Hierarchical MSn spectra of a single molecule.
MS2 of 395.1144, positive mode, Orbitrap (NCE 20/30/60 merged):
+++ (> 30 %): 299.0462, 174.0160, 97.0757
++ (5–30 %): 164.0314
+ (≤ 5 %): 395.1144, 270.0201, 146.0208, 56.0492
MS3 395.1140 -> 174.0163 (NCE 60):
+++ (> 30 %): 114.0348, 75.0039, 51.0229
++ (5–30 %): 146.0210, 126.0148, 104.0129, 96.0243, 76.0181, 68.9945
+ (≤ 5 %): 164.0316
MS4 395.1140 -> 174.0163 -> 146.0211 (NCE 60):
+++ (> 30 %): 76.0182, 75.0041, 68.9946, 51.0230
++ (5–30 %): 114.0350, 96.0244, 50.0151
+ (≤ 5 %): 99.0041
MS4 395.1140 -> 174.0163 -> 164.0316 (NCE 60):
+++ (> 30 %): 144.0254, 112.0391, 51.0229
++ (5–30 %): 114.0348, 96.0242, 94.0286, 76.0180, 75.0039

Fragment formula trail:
C18H18F3N4OS+ -(C11H15N3S)-> C7H3F3NO+ -(CO)-> C6H3F3N+
adduct	[M+H]+
formula	C18H17F3N4OS
smiles	FC(F)(F)c1ccc(C(=O)NCC(c2ccsc2)n2nc(C)cc2C)cn1
